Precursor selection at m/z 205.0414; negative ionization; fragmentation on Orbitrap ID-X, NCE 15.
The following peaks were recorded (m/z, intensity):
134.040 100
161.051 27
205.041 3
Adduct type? [M-H]-
Identify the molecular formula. C10H7FN2O2
What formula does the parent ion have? C10H6FN2O2-
Determine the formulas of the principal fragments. 161.051 C9H6FN2-
Enter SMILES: O=C(O)c1cc(F)ccc1-n1cccn1
Substance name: 5-FLUORO-2-(1H-PYRAZOL-1-YL)BENZOIC ACID
